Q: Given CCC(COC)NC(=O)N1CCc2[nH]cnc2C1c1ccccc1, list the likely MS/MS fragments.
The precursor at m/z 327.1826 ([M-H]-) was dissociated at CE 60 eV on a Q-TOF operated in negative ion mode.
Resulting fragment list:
major, over 30%: [167.062]
moderate, 5 to 30%: [115.056 / 116.050 / 140.050 / 142.067]
minor, up to 5%: [101.040 / 154.053 / 169.077]
